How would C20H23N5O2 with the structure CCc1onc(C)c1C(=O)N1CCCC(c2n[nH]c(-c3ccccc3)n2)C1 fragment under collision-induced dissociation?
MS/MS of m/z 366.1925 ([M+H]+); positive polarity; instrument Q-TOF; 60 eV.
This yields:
# mz, Relative, label
82.030, 100, C4H4NO+
92.050, 6, C6H6N+
104.050, 22, C7H6N+
119.061, 3, C7H7N2+
138.056, 28, C7H8NO2+
146.072, 4, C8H8N3+
158.072, 11, C9H8N3+
159.079, 6, 
160.086, 5, C9H10N3+
172.087, 14, C10H10N3+
184.087, 6, C11H10N3+
185.093, 4, 
196.088, 9, C12H10N3+
198.103, 12, C12H12N3+
200.119, 21, C12H14N3+
210.104, 7, C13H12N3+
212.119, 16, C13H14N3+
227.130, 7, C13H15N4+
229.146, 4, C13H17N4+
CCS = 185.6
